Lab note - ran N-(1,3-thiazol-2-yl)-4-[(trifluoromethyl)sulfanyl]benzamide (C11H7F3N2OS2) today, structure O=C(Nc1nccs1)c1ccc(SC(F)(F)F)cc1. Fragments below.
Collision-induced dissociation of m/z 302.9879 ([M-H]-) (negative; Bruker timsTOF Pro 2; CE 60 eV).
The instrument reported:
**DOMINANT** 132.9992 176.0047
**INTERMEDIATE** 65.0148 97.9946 100.9680 108.0039
**MINOR** 159.0017 244.9995
Collision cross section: 160.1
